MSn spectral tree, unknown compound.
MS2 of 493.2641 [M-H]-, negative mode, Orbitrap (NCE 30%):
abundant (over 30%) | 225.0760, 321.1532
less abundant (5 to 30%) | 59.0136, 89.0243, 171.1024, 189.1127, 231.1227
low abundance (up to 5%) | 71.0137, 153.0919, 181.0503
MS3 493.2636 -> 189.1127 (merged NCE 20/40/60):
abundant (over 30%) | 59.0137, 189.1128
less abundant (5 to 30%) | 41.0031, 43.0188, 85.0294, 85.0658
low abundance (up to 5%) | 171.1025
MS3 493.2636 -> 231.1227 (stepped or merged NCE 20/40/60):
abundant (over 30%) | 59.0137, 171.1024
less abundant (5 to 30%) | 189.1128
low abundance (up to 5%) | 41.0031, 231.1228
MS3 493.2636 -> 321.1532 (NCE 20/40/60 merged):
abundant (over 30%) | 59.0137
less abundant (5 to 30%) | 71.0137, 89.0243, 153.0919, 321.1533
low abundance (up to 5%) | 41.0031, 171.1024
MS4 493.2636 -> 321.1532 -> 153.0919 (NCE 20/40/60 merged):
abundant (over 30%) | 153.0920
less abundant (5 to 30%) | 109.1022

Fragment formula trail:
C23H41O11- -(C14H24O7)-> C9H17O4-
C23H41O11- -(C12H22O6)-> C11H19O5-
C23H41O11- -(C9H16O3)-> C14H25O8- -(C5H12O6)-> C9H13O2-
Determine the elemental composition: C23H42O11. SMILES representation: C(C)(CC)C(CC(O)CC(=O)OC(CC(O)CC(=O)O)C(C)CC)OC1OC(CO)C(O)C1O.
